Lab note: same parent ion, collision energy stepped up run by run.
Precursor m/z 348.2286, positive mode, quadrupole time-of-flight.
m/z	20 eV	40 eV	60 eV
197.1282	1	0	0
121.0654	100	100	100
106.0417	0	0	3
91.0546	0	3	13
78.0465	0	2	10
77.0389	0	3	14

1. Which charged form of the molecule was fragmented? [M+H]+
2. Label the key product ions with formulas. 121.0654 C8H9O+, 91.0546 C7H7+, 78.0465 C6H6+, 77.0389 C6H5+
3. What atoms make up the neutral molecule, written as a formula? C19H29N3O3
4. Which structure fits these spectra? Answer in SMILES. COc1ccc(CN(C)C(=O)NCCNC(=O)CC2CCCC2)cc1
5. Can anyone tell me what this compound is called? 2-cyclopentyl-N-[2-({[(4-methoxyphenyl)methyl](methyl)carbamoyl}amino)ethyl]acetamide
